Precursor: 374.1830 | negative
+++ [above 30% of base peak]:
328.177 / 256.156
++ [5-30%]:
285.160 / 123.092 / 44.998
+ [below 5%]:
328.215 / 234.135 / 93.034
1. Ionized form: [M+HCOO]-
2. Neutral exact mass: 329.1852
3. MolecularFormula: C17H23N5O2
4. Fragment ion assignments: 328.177 C17H22N5O2-
5. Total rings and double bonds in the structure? 9
6. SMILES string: CC(Oc1ccccc1)C(=O)NCc1nnnn1C1CCCCC1
7. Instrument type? Orbitrap ID-X
8. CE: NCE 20%
